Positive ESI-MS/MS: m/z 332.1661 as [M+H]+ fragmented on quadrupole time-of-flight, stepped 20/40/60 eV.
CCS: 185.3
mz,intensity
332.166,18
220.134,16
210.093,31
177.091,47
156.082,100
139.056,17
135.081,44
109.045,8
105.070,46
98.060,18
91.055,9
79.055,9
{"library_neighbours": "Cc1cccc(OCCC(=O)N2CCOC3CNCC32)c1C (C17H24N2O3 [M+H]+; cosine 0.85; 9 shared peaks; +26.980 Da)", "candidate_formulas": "C19H22FNO3 (+1.4 ppm), C11H27ClFN5OS (-6.2 ppm), C14H28F3NS2 (-8.2 ppm), C14H20F3N5O (-9.6 ppm); 40 CHNOPSFCl formulas within 10 ppm", "formula": "C19H22FNO3", "diagnostic_ions": "109.045 = fluorobenzyl", "rdbe": "9", "smiles": "Cc1ccc(C)c(OCCC(=O)NCCOc2ccccc2F)c1"}
